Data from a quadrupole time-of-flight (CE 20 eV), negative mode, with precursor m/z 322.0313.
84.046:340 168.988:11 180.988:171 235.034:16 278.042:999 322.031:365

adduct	[M-H]-
candidate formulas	C15H14ClNO3S (+0.9 ppm), C13H7F6NO2 (+1.5 ppm), C7H19Cl2N5OS2 (-6.9 ppm); 89 CHNOPSFCl formulas within 10 ppm
formula	C15H14ClNO3S
neutral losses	CO2 (carbon dioxide) to 278.042
rdbe	9
smiles	Cc1c(CNC(=O)C2(C(=O)O)CC2)sc2ccc(Cl)cc12
